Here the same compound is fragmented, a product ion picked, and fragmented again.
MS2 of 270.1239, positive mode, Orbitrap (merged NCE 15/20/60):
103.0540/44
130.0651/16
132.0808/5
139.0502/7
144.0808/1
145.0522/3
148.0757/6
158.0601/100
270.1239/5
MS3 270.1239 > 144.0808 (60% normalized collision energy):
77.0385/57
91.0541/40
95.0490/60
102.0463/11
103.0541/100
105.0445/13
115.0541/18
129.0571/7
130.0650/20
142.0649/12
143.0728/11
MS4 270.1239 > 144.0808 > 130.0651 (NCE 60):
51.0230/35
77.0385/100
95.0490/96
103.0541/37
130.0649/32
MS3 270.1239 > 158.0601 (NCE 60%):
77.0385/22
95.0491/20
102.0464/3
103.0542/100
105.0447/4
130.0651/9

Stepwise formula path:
C15H16N3O2+ -(C5H8N2O)-> C10H8NO+
ADDUCT	[M+H]+
FORMULA	C15H15N3O2
SMILES	Cc1ccc2[nH]c(C(=O)NCc3cc(C)on3)cc2c1
